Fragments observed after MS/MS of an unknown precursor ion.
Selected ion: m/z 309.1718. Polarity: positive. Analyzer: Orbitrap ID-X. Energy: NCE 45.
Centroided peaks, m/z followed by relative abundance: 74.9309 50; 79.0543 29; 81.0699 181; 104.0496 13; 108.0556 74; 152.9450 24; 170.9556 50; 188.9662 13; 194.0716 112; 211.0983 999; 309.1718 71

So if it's [M+H]+, the molecule itself is 309.1718 - 1.0073 = 308.1645 Da.
Candidates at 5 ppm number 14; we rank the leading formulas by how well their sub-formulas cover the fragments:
C18H20N4O +2.6 ppm, 91%
C8H18F2N10O +3.9 ppm, 90%
C10H24N6O3S +4.8 ppm, 86%
C14H25FO6 +3.3 ppm, 76%
Result: C18H20N4O (+2.6 ppm, RDBE 11). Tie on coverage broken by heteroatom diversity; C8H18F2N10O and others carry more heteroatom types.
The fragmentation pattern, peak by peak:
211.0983 C12H11N4+, loss of C6H10O
194.0716 C12H8N3+, loss of C6H13NO
81.0699 C6H9+, loss of C12H12N4O
The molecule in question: Derenofylline (C18H20N4O), SMILES c12nc(-c3ccccc3)nc(NC3CCC(O)CC3)c1cc[nH]2.
Class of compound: Organoheterocyclic compounds > Pyrrolopyrimidines > Pyrrolo2,3-dpyrimidines
